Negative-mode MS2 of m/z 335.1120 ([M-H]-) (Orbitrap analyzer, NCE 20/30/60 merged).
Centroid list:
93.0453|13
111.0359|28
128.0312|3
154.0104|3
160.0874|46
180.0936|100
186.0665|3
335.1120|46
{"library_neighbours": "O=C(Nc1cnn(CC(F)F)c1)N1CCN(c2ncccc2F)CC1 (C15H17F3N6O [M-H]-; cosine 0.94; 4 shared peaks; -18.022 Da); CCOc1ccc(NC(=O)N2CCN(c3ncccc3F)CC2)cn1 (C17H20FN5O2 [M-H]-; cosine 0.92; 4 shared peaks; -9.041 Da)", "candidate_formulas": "C10H17FN6O6 (-0.3 ppm), C18H21FO3S (-0.8 ppm), C16H15F3N4O (-1.5 ppm), C13H24F4OS2 (-3.6 ppm); 36 CHNOPSFCl formulas within 5 ppm", "formula": "C16H15F3N4O", "fragments": "180.0936 C9H11FN3-; 160.0874 C9H10N3-; 128.0312 C6H4F2N-; 111.0359 C5H4FN2-; 93.0453 C5H5N2-", "smiles": "n1cccc(F)c1N1CCN(C(=O)Nc2cc(F)cc(F)c2)CC1"}
